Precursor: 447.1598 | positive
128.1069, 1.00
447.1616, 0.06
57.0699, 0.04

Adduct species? [M+H]+. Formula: C22H24ClFN4O3. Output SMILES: COc1cc2ncnc(Nc3ccc(F)c(Cl)c3)c2cc1OCCCN1CCOCC1. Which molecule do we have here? Gefitinib. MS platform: Orbitrap ID-X. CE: NCE 20.
